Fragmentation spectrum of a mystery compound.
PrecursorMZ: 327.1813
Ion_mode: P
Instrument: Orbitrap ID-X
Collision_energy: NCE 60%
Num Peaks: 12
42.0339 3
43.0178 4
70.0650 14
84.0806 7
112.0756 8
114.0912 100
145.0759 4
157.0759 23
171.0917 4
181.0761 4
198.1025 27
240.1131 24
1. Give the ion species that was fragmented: [M+H]+
2. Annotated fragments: 240.1131 C14H14N3O+; 198.1025 C12H12N3+; 181.0761 C12H9N2+; 114.0912 C6H12NO+; 112.0756 C6H10NO+; 84.0806 C5H10N+; 70.0650 C4H8N+; 43.0178 C2H3O+
3. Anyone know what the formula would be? C18H22N4O2
4. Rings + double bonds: 10
5. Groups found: ketone, tertiary amine, benzene ring, morpholine, imidazole, pyrazole
6. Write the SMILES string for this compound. n1c(C)c(C(C)=O)c2n(CCN3CCOCC3)c3ccccc3n12
